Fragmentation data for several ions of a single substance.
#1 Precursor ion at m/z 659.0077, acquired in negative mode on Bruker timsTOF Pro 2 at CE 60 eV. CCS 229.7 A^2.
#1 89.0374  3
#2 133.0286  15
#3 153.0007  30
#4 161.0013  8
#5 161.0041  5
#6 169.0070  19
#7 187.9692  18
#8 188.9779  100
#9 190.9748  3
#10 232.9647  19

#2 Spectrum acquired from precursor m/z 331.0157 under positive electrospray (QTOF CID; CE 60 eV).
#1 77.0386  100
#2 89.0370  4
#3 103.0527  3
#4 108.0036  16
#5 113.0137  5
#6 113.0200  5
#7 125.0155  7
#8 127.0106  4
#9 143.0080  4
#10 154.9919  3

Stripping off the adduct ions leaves 330.0075 from 659.0077 as [2M-H]-; 330.0084 from 331.0157 as [M+H]+.
Q: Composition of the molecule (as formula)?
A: C12H11ClN2O5S
Q: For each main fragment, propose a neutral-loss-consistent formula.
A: from the [M+H]+ precursor, 125.0155 C7H6Cl+, 89.0370 C7H5+, 77.0386 C6H5+
Q: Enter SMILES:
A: Cc1oncc1NS(=O)(=O)c1cc(Cl)c(C)c(C(=O)O)c1
